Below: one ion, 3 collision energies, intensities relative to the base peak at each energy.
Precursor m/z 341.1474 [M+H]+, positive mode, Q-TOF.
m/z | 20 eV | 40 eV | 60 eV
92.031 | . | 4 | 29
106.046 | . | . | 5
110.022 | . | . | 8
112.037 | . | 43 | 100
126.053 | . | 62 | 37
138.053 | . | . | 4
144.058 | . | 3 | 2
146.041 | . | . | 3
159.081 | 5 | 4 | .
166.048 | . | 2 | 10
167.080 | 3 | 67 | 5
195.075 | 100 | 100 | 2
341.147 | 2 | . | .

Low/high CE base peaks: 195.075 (C7H10F3N2O+) / 112.037 (C3H5F3N+).
1. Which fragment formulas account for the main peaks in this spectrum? 195.075 C7H10F3N2O+, 167.080 C6H10F3N2+, 126.053 C4H7F3N+, 112.037 C3H5F3N+, 92.031 C3H4F2N+
2. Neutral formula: C17H19F3N2O2
3. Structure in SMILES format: C1=C(c2ccc(O)cc2)CCN(C2CCN(CC(F)(F)F)C2=O)C1
